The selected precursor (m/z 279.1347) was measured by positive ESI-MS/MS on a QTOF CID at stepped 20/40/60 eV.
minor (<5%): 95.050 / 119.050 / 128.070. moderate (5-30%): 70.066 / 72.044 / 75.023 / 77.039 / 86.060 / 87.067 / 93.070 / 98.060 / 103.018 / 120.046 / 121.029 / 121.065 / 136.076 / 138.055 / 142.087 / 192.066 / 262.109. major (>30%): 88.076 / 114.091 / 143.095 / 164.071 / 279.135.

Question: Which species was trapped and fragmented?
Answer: [M+H]+
Question: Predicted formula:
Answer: C14H18N2O4
Question: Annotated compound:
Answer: 4-{[1-(morpholin-4-yl)-1-oxopropan-2-yl]oxy}benzamide
Question: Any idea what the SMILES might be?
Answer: CC(Oc1ccc(C(N)=O)cc1)C(=O)N1CCOCC1
